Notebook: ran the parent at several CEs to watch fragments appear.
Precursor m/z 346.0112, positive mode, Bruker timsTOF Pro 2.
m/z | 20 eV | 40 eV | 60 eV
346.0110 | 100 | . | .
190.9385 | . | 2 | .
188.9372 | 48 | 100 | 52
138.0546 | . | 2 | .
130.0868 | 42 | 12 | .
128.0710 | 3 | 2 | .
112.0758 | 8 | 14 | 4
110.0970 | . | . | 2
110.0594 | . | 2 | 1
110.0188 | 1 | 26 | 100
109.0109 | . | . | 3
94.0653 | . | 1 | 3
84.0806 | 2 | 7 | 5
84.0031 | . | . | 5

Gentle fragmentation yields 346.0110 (C13H17BrNO3S+) as the main ion, while stronger fragmentation makes 110.0188 (C6H6S+) the main ion.
Q: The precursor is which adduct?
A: [M+H]+
Q: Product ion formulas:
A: 188.9372 C6H6BrS+, 130.0868 C6H12NO2+, 112.0758 C6H10NO+, 110.0188 C6H6S+
Q: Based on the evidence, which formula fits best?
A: C13H16BrNO3S
Q: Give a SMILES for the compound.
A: CC(C(=O)N1CCC(C(=O)O)CC1)c1ccc(Br)s1
